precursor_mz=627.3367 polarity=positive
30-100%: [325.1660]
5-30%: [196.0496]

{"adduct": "[2M+Na]+", "formula": "C16H22N4O2", "fragments": "196.0496 C11H6N3O+", "rdbe": "8", "smiles": "CCN(CC1CCOC1)C(=O)NCc1cn2ccccc2n1", "name": "3-ethyl-1-({imidazo[1,2-a]pyridin-2-yl}methyl)-3-[(oxolan-3-yl)methyl]urea", "instrument": "Bruker timsTOF Pro 2", "collision_energy": "60 eV", "ccs": "239.9"}
